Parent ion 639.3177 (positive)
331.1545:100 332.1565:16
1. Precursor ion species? [2M+Na]+
2. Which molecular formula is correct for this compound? C18H20N4O
3. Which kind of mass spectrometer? Bruker timsTOF Pro 2
4. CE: 40 eV
5. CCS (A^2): 246.3
